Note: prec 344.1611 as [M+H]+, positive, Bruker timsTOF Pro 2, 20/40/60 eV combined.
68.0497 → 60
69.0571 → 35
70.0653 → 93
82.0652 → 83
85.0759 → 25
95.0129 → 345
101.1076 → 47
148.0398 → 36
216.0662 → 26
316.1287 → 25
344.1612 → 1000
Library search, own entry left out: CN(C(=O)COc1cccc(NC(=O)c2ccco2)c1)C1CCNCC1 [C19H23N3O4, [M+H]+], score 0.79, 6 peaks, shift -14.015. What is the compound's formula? C18H21N3O4. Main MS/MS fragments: 148.0398 C8H6NO2+; 101.1076 C5H13N2+; 95.0129 C5H3O2+; 82.0652 C5H8N+; 70.0653 C4H8N+; 69.0571 C4H7N+; 68.0497 C4H6N+. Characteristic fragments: 70.0653 = pyrrolinium (proline/pyrrolidine immonium). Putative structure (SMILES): CN(C(=O)COc1cccc(NC(=O)c2ccco2)c1)C1CCNC1.
